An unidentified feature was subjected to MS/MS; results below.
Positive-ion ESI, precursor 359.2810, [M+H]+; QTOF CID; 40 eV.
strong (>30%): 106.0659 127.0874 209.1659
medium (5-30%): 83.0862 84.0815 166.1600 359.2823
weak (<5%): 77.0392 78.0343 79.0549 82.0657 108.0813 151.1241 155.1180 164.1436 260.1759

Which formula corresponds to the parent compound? C21H34N4O. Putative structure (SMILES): CCN(C(=O)NC1CCN(C2CCCCC2)CC1)C(C)c1cccnc1.
